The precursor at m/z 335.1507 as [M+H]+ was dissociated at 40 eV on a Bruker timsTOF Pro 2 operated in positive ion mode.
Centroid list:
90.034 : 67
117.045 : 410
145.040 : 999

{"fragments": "145.040 C8H5N2O+; 117.045 C7H5N2+; 90.034 C6H4N+", "formula": "C19H18N4O2", "rdbe": "13", "smiles": "CN(C(=O)c1cccc2[nH]ncc12)C1CCN(c2ccccc2)C1=O", "name": "N-methyl-N-(2-oxo-1-phenylpyrrolidin-3-yl)-1H-indazole-4-carboxamide"}
